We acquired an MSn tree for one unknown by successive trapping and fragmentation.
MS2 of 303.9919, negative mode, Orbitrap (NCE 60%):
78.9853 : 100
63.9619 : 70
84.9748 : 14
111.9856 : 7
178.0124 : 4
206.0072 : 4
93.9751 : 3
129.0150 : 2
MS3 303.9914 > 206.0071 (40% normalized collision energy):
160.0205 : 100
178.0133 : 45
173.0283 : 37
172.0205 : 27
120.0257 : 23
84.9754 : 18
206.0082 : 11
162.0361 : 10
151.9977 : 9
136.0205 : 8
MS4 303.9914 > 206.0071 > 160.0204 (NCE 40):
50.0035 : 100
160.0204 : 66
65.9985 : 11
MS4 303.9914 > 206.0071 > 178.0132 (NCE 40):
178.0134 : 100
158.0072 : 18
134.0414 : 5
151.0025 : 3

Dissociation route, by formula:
C11H8F2NO3S2- -(CH3FO2S)-> C10H5FNOS- -(CH2S)-> C9H3FNO-
C11H8F2NO3S2- -(CH3FO2S)-> C10H5FNOS- -(CO)-> C9H5FNS-
1. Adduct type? [M-H]-
2. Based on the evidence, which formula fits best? C11H9F2NO3S2
3. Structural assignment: CS(=O)(=O)Nc1sccc1Oc1ccc(F)cc1F
